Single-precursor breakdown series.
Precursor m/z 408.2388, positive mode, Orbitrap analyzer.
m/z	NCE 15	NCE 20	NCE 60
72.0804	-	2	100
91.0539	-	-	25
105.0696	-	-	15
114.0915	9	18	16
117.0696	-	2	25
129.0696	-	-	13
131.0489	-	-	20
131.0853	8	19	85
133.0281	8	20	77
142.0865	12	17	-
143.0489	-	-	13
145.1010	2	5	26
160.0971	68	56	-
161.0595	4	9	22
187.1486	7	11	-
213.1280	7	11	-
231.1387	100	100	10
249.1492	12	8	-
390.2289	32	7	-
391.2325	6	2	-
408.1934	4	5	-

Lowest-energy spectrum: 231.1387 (C15H19O2+) on top. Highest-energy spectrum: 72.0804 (C4H10N+) on top.
1. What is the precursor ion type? [M+H]+
2. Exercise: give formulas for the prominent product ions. 390.2289 C22H32NO5+; 249.1492 C15H21O3+; 231.1387 C15H19O2+; 213.1280 C15H17O+; 187.1486 C14H19+; 161.0595 C10H9O2+; 160.0971 C7H14NO3+; 145.1010 C11H13+
3. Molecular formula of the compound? C22H33NO6
4. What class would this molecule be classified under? Organoheterocyclic compounds > Naphthofurans
5. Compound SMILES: CC(=O)NC(C(=O)OC1CCC(C)(C)C2CC=C3C(=O)OCC3(O)C12C)C(C)C
6. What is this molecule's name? Berkedrimane B
